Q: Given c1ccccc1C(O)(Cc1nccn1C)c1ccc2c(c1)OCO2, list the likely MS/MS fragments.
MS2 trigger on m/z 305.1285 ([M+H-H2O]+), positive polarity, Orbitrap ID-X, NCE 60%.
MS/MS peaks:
83.0599 : 28
115.0539 : 17
135.0436 : 28
165.0695 : 100
170.0835 : 69
183.0913 : 34
185.0707 : 19
193.0645 : 29
214.0733 : 66
232.0991 : 19
247.1227 : 48
305.1286 : 32
